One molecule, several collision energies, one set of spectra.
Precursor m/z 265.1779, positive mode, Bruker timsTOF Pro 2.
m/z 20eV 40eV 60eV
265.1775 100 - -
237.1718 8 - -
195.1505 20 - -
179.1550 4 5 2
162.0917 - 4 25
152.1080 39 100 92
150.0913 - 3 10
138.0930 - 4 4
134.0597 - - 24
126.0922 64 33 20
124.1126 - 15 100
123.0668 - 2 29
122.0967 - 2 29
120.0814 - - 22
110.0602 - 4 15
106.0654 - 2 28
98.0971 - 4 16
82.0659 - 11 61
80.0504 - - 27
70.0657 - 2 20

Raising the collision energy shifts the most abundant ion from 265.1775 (C12H21N6O+) to 124.1126 (C8H14N+).
Adduct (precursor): [M+H]+
Assign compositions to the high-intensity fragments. 195.1505 C11H19N2O+; 162.0917 C10H12NO+; 152.1080 C9H14NO+; 134.0597 C8H8NO+; 126.0922 C7H12NO+; 124.1126 C8H14N+; 123.0668 C5H7N4+; 122.0967 C8H12N+
Best-fit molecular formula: C12H20N6O
SMILES: n1nnc(C2CCCN2C(=O)C2(CN(C)C)CC2)[nH]1
What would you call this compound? dimethyl({1-[2-(1H-1,2,3,4-tetrazol-5-yl)pyrrolidine-1-carbonyl]cyclopropyl}methyl)amine
